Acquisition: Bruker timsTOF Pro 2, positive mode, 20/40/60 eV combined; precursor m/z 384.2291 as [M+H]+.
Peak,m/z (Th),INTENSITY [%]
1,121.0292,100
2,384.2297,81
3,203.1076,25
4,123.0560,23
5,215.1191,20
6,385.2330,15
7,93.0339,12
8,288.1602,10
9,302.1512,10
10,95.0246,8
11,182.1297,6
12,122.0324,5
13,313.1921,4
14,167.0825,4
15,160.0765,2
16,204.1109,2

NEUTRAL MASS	383.2209
PRECURSOR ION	C22H30N3O3+
FRAGMENTS	302.1512 C16H20N3O3+, 288.1602 C17H22NO3+, 203.1076 C13H15O2+, 182.1297 C9H16N3O+, 123.0560 C6H7N2O+, 121.0292 C7H5O2+, 95.0246 C4H3N2O+, 93.0339 C6H5O+
FORMULA	C22H29N3O3
RDBE	10
GROUPS	amide; benzene ring; morpholine; pyrazole
SMILES	N1(C(=O)c2ccc(OC3CCCCC3)cc2)CCOC(c2cnn(CC)c2)C1
